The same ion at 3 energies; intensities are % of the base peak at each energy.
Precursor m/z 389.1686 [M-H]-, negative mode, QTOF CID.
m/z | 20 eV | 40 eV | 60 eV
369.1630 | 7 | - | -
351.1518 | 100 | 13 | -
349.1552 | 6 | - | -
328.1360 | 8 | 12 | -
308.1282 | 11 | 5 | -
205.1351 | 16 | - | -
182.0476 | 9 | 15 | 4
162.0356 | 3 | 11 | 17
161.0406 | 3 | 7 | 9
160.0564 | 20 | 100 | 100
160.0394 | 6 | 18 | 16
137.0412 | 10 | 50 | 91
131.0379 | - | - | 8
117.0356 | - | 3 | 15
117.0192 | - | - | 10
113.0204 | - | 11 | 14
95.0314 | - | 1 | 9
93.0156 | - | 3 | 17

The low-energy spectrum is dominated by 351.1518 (C21H20FN2O2-), the high-energy spectrum by 160.0564 (C10H7FN-).
Which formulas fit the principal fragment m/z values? 351.1518 C21H20FN2O2-, 205.1351 C12H17N2O-, 162.0356 C9H5FNO-, 160.0564 C10H7FN-, 113.0204 C6H3F2-
State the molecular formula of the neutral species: C21H24F2N2O3
Proposed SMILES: COCC(C)(NC(=O)CC(NC(C)=O)c1c(F)cccc1F)c1ccccc1
Proper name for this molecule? 3-(2,6-difluorophenyl)-3-acetamido-N-(1-methoxy-2-phenylpropan-2-yl)propanamide
